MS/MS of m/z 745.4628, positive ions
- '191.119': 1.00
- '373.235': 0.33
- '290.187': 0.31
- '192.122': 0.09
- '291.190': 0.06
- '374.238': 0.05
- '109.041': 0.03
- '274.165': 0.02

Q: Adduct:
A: [2M+H]+
Q: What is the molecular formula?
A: C19H28N6O2
Q: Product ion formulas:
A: 373.235 C19H29N6O2+; 290.187 C16H24N3O2+; 191.119 C11H15N2O+
Q: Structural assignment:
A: COC1CC(c2nncn2C)N(C(=O)c2cc(C)n(C3CCCCC3)n2)C1
Q: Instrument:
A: Bruker timsTOF Pro 2
Q: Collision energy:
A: 60 eV
Q: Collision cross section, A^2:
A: 269.9
